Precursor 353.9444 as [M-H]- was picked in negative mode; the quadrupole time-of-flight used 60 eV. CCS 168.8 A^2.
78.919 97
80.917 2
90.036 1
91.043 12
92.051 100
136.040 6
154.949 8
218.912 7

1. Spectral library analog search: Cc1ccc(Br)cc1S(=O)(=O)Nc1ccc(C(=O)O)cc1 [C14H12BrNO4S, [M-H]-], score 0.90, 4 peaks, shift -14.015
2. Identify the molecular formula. C13H10BrNO4S
3. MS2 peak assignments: 218.912 C6H4BrO2S-; 154.949 C6H4Br-; 136.040 C7H6NO2-; 92.051 C6H6N-; 91.043 C6H5N-; 78.919 Br-
4. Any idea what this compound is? 3-(4-bromobenzenesulfonamido)benzoic acid
5. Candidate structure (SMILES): O=C(O)c1cccc(NS(=O)(=O)c2ccc(Br)cc2)c1
